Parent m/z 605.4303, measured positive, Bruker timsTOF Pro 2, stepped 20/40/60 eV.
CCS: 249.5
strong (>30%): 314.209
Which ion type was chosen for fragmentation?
[2M+Na]+
Write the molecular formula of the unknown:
C18H29NO2
Which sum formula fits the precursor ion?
C36H58N2NaO4+
Identify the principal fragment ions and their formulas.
314.209 C18H29NNaO2+
